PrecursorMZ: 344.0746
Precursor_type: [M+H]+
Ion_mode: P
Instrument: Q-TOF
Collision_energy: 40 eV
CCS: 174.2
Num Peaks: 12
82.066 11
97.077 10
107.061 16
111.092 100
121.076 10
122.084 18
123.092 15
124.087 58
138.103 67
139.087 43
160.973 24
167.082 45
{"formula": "C13H17N3O4S2", "smiles": "Cc1ccsc1S(=O)(=O)NC(C(=O)O)c1c(C)nn(C)c1C"}
